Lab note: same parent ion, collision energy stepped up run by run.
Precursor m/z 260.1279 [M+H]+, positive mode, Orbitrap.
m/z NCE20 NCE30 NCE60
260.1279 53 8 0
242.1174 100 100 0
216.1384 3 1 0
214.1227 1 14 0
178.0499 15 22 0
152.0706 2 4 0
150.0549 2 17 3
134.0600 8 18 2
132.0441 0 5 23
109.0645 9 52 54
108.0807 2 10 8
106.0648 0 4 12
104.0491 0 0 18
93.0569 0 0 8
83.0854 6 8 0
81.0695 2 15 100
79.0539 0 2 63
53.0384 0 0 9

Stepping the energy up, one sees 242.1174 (C15H16NO2+) lose its lead to 81.0695 (C6H9+).
fragments	242.1174 C15H16NO2+, 214.1227 C14H16NO+, 178.0499 C9H8NO3+, 150.0549 C8H8NO2+, 134.0600 C8H8NO+, 132.0441 C8H6NO+, 109.0645 C7H9O+, 106.0648 C7H8N+
formula	C15H17NO3
smiles	Cc1ccc(NC(=O)C2C3CCCC32)cc1C(=O)O
